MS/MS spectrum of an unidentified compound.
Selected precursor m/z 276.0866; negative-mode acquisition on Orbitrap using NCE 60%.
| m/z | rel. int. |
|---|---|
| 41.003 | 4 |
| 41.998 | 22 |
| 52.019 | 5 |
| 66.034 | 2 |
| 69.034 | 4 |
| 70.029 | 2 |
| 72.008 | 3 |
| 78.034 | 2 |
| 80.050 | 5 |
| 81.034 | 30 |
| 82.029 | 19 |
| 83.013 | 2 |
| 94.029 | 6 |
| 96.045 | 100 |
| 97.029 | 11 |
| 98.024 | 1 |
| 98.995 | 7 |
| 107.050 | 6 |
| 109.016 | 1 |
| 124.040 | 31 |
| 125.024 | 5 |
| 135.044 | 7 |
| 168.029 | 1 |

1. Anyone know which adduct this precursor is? [M-H]-
2. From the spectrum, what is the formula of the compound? C14H15NO5
3. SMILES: O=C1CCC(C(=O)O)N(C(=O)OCc2ccccc2)C1
